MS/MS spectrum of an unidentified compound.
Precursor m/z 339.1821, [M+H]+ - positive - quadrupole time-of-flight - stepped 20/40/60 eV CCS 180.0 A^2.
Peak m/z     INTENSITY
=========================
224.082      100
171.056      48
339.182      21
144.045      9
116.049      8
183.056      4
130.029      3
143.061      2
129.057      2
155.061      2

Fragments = 224.082 C13H10N3O+; 183.056 C11H7N2O+; 171.056 C10H7N2O+
Formula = C19H22N4O2
Rdbe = 11
Smiles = CN(CC1CCOC1)C(=O)c1cnn(CCC#N)c1-c1ccccc1
